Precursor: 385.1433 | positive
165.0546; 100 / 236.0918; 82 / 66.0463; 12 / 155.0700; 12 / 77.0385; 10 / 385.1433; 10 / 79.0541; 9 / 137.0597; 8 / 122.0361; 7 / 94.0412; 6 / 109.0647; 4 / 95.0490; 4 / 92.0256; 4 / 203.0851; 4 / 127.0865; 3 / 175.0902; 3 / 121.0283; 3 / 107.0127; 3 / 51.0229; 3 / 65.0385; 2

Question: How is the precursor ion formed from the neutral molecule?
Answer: [M+H]+
Question: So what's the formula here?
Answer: C17H24N2O6S
Question: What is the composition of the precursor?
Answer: C17H25N2O6S+
Question: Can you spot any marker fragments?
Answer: 77.0385 = phenyl
Question: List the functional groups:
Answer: carboxylic acid; amide; methoxy; thioether; benzene ring
Question: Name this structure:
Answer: N-((3,4-dimethoxyphenyl)carbonyl)-beta-alanylmethionine
Question: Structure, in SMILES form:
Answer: COc1ccc(C(=O)NCCC(=O)NC(CCSC)C(=O)O)cc1OC
Question: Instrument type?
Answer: Orbitrap ID-X, MSn scans merged into one pseudo-MS2
Question: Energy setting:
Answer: NCE 15/20/40/60 merged
